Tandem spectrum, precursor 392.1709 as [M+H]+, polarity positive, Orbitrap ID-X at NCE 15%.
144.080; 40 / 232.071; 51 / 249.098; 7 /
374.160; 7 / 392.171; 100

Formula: C21H21N5O3
Precursor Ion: C21H22N5O3+
Groups: amide; benzene ring; pyridine; indole; pyrimidine
Name: N-[2-(1H-INDOL-3-YL)ETHYL]-1,3,7-TRIMETHYL-2,4-DIOXO-1H,2H,3H,4H-PYRIDO[2,3-D]PYRIMIDINE-5-CARBOXAMIDE
Smiles: c12ccccc1c(CCNC(=O)c1cc(C)nc3c1c(=O)n(C)c(=O)n3C)c[nH]2
